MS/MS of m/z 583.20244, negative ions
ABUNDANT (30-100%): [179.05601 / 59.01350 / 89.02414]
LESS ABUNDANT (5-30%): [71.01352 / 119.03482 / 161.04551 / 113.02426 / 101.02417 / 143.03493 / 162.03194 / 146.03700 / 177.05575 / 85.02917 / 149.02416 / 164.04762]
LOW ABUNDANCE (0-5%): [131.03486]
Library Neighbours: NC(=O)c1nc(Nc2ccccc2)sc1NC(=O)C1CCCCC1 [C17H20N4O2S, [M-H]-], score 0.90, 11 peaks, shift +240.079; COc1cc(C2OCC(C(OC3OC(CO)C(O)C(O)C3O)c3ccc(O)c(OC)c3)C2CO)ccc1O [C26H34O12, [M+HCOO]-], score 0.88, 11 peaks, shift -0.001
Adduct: [M+HCOO]-
Neutral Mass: 538.2050
Formula: C26H34O12
Diagnostic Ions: 113.02426 = hexuronic-acid or hexose ring fragment, 59.01350 = acetate or sugar cross-ring ion
Class: Organic oxygen compounds > Organooxygen compounds > Carbohydrates and carbohydrate conjugates
Smiles: COc1ccc(C(OC2OC(CO)C(O)C(O)C2O)C(CO)Oc2ccc(C=CCO)cc2OC)cc1O
Instrument: Orbitrap ID-X
Collision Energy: stepped or merged NCE 15/20/60
